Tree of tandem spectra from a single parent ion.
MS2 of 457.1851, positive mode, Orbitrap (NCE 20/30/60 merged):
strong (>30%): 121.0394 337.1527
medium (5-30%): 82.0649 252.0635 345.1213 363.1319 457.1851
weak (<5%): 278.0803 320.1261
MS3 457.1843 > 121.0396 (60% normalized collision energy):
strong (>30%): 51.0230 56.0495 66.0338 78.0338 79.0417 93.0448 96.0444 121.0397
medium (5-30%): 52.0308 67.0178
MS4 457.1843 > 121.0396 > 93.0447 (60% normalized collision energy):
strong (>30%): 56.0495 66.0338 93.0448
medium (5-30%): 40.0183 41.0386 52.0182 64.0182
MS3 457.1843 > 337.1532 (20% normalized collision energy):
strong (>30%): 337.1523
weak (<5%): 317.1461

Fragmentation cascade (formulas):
C24H24F3N4O2+ -(C18H19F3N2O)-> C6H5N2O+ -(CO)-> C5H5N2+
C24H24F3N4O2+ -(C6H4N2O)-> C18H20F3N2O+
Adduct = [M+H]+
Formula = C24H23F3N4O2
Class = Piperidines / Benzylpiperidines
Smiles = O=C(Nc1cccnc1)N1CCC(Cc2cccc(Oc3ccc(C(F)(F)F)cn3)c2)CC1
